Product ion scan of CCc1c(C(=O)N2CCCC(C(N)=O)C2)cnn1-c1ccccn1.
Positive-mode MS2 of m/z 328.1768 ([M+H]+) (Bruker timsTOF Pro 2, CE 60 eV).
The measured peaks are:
tall (30-100%) | 78.0346 / 145.0766
medium (5-30%) | 131.0607 / 143.0718 / 155.0608 / 157.0640 / 172.0875 / 200.0824
CCS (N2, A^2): 178.7
